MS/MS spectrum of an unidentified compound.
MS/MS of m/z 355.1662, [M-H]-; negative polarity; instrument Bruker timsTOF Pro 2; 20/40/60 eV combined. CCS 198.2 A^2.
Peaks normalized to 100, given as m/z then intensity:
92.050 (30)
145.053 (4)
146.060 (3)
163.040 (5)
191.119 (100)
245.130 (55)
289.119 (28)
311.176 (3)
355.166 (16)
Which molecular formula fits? C20H24N2O4
Compound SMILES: CC(C)CNC(=O)c1ccc(NC(=O)C2C3C=CC(C3)C2C(=O)O)cc1
Record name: 3-({4-[(2-methylpropyl)carbamoyl]phenyl}carbamoyl)bicyclo[2.2.1]hept-5-ene-2-carboxylic acid
